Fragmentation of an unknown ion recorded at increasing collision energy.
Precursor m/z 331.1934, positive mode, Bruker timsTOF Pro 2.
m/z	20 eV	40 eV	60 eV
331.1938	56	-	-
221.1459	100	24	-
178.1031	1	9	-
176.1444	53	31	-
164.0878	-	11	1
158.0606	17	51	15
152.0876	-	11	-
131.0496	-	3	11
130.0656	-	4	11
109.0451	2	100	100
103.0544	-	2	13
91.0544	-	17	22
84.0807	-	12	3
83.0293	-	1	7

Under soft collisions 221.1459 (C13H18FN2+) leads; under hard collisions 109.0451 (C7H6F+) leads.
What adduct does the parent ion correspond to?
[M+H]+
Dominant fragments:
221.1459 C13H18FN2+, 164.0878 C10H11FN+, 152.0876 C9H11FN+, 130.0656 C9H8N+, 109.0451 C7H6F+, 103.0544 C8H7+, 91.0544 C7H7+, 84.0807 C5H10N+
Based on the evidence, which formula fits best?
C18H23FN4O
Elucidated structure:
Fc1ccc(CN2CCCN(Cc3nc(C4CC4)no3)CC2)cc1
